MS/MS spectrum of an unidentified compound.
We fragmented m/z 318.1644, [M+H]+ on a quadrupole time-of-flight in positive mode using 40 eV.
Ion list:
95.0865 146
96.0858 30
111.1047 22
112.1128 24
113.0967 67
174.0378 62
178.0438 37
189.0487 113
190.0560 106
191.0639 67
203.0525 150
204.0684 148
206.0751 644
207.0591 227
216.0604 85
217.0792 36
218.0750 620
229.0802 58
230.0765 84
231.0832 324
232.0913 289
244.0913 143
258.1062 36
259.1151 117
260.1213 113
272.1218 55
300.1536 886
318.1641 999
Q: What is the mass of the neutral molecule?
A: 317.1562
Q: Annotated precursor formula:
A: C17H24N3OS+
Q: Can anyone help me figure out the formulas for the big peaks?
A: 300.1536 C17H22N3S+, 218.0750 C11H12N3S+, 206.0751 C10H12N3S+
Q: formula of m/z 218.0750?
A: C11H12N3S+
Q: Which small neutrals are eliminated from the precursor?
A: H2O (water) to 300.1536
Q: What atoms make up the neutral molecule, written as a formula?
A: C17H23N3OS
Q: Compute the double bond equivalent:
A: 8
Q: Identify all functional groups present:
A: alcohol; pyrrolidine; thiophene; pyrimidine
Q: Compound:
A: 2-(1-{8-thia-4,6-diazatricyclo[7.4.0.0,2,7]trideca-1(9),2,4,6-tetraen-3-yl}pyrrolidin-2-yl)propan-2-ol
Q: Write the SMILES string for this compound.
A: c1(N2CCCC2C(C)(C)O)ncnc2sc3c(c12)CCCC3
